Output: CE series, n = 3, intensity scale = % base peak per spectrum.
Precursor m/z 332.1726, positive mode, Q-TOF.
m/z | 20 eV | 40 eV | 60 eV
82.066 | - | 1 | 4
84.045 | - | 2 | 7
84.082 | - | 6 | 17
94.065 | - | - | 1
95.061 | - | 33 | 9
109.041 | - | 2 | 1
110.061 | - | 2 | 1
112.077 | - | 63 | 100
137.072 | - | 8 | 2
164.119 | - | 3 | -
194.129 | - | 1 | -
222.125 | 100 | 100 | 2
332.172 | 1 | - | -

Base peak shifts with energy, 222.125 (C11H16N3O2+) first, then 112.077 (C6H10NO+) at the top of the ramp.
Adduct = [M+H]+
Formula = C16H21N5O3
Smiles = CC1CN(Cc2nc(C3CC3)no2)CC(c2nc(C3CC3)no2)O1
